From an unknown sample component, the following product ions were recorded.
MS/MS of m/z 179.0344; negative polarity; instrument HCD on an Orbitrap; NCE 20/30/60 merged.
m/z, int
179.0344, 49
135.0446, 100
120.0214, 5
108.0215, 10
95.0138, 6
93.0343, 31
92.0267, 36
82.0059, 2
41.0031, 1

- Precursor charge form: [M-H]-
- What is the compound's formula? C9H8O4
- Putative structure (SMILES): CC(=O)c1ccc(O)c(C(=O)O)c1
- What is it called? 5-Acetylsalicylic acid
